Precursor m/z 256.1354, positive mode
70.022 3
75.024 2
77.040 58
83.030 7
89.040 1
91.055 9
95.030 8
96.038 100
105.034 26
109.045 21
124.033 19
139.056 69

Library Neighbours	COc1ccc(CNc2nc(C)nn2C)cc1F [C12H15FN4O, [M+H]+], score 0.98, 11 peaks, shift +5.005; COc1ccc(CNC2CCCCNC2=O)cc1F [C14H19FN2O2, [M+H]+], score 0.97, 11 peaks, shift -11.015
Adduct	[M+H]+
Formula	C13H18FNO3
Fragments	139.056 C8H8FO+; 109.045 C7H6F+; 96.038 C6H5F+
Groups	amide; methoxy; benzene ring; aryl fluoride
Smiles	CCN(Cc1ccc(OC)c(F)c1)C(=O)COC
Instrument	Bruker timsTOF Pro 2
Collision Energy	60 eV
